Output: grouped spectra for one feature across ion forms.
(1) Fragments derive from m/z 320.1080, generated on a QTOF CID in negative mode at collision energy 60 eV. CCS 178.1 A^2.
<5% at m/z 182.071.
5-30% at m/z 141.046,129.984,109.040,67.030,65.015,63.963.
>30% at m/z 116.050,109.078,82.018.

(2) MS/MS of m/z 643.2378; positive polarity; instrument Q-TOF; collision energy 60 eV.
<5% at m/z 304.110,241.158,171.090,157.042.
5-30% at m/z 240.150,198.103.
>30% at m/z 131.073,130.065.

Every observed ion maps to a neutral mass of 321.1153 from 320.1080 as [M-H]-, 321.1153 from 643.2378 as [2M+H]+.
FORMULA	C15H19N3O3S
FRAGMENTS	from the [M-H]- precursor, 116.050 C8H6N-, 109.078 C6H9N2-, 67.030 C3H3N2-, 65.015 C3HN2-, 63.963 O2S-
SMILES	CC(C)n1cnc(S(=O)(=O)Nc2ccccc2C=CCO)c1
